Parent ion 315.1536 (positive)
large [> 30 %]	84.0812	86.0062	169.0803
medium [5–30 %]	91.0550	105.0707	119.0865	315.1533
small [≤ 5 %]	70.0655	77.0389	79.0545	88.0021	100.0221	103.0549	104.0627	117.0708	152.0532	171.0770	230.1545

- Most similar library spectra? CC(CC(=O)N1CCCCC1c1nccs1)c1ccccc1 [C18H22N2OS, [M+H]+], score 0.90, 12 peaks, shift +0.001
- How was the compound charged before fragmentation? [M+H]+
- Formula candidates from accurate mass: C13H17F3N6 (-1.1 ppm), C15H20F6 (-1.9 ppm), C18H22N2OS (+3.3 ppm), C10H18F4N6O (-4.8 ppm), C13H22F4N2S (+7.5 ppm); 39 CHNOPSFCl formulas within 10 ppm
- So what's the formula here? C18H22N2OS
- Peak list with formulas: 169.0803 C8H13N2S+; 86.0062 C3H4NS+; 84.0812 C5H10N+
- Which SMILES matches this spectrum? Cc1cccc(CCC(=O)N2CCCCC2c2nccs2)c1
- Instrument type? Bruker timsTOF Pro 2
- Energy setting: 20/40/60 eV combined
- Collision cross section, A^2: 167.9
